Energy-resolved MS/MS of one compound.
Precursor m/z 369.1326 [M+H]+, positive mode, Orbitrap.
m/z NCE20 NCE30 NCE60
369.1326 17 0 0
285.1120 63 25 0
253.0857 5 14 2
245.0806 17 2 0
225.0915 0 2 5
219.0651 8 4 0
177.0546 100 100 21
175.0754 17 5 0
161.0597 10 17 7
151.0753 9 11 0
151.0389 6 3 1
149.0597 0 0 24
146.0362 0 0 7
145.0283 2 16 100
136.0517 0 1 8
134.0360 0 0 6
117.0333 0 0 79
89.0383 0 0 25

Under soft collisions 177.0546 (C10H9O3+) leads; under hard collisions 145.0283 (C9H5O2+) leads.
1. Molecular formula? C21H20O6
2. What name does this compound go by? (1E,4Z,6E)-5-hydroxy-1,7-bis(4-hydroxy-3-methoxyphenyl)hepta-1,4,6-trien-3-one
3. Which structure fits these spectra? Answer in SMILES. COc1cc(C=CC(=O)C=C(O)C=Cc2ccc(O)c(OC)c2)ccc1O
